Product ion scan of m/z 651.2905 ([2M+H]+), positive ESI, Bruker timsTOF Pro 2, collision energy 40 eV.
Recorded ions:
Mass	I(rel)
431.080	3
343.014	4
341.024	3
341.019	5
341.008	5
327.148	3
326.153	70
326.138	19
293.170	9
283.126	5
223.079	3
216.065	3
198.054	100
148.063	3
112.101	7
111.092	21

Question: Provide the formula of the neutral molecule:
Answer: C18H19N3O3
Question: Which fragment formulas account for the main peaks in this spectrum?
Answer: 216.065 C12H10NO3+, 198.054 C12H8NO2+, 112.101 C6H12N2+, 111.092 C6H11N2+
Question: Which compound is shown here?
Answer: 7-methyl-1-[4-(pyridin-3-yloxy)benzoyl]-1,4-diazepan-5-one
Question: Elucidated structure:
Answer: CC1CC(=O)NCCN1C(=O)c1ccc(Oc2cccnc2)cc1
